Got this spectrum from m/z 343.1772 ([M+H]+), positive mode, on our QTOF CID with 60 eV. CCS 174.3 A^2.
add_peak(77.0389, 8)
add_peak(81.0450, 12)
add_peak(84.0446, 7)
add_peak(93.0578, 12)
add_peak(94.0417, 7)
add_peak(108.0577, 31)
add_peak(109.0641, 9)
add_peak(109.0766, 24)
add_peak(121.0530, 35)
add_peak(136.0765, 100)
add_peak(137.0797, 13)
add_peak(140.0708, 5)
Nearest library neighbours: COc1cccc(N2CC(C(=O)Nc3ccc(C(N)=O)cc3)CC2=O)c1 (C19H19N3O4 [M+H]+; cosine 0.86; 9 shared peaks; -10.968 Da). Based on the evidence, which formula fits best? C18H22N4O3. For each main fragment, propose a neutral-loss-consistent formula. 140.0708 C7H10NO2+, 136.0765 C8H10NO+, 109.0766 C6H9N2+, 93.0578 C6H7N+, 84.0446 C4H6NO+, 81.0450 C4H5N2+, 77.0389 C6H5+. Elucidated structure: COc1ccc(N2CC(C(=O)NCCCn3cccn3)CC2=O)cc1.
